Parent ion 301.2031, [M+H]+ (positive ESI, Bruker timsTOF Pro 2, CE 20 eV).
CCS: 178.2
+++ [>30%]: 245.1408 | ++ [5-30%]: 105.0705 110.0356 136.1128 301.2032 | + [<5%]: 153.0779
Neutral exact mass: 300.1950. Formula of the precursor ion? C17H25N4O+. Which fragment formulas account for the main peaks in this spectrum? 245.1408 C13H17N4O+; 136.1128 C9H14N+; 110.0356 C4H4N3O+; 105.0705 C8H9+. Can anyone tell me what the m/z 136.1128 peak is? C9H14N+. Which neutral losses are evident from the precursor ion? C4H8 (butene) to 245.1408. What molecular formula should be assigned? C17H24N4O. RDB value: 8. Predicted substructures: urea, benzene ring, pyrazole. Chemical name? 3-(1-tert-butyl-1H-pyrazol-4-yl)-1-methyl-1-[(2-methylphenyl)methyl]urea. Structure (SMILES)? Cc1ccccc1CN(C)C(=O)Nc1cnn(C(C)(C)C)c1.
